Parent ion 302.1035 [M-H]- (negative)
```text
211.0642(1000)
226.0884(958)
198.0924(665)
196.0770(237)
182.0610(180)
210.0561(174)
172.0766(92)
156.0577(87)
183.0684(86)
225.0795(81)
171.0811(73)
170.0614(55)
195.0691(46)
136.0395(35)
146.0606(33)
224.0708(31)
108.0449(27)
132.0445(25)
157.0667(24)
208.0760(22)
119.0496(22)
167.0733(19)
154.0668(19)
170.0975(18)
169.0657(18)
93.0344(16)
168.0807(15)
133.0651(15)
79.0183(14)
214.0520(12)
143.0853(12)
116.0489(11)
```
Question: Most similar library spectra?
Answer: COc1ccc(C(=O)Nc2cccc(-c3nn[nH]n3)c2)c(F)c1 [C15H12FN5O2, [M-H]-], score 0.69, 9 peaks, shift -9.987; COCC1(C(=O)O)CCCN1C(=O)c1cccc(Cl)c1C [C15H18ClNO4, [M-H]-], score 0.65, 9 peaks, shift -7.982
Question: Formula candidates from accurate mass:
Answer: C16H17NO5 (+0.3 ppm), C10H18N5O4P (+3.7 ppm), C17H18FNOS (+4.8 ppm); 38 CHNOPSFCl formulas within 10 ppm
Question: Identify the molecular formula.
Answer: C16H17NO5
Question: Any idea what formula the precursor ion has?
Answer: C16H16NO5-
Question: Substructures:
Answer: carboxylic acid; amide; methoxy; benzene ring; furan
Question: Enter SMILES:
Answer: COc1ccc(C)cc1C(=O)NCc1cc(C(=O)O)c(C)o1
Question: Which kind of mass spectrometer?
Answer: Bruker timsTOF Pro 2
Question: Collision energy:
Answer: 40 eV
Question: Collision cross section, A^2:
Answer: 182.1
